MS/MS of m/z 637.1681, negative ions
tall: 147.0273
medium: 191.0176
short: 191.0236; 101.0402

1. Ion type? [2M-H]-
2. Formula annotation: C16H17NO4S
3. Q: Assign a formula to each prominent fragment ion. 147.0273 C9H7S-
4. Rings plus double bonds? 9
5. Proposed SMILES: Cc1c(C(=O)N2CCOC(CC(=O)O)C2)sc2ccccc12
6. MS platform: Bruker timsTOF Pro 2
7. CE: 60 eV
8. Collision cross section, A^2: 232.1
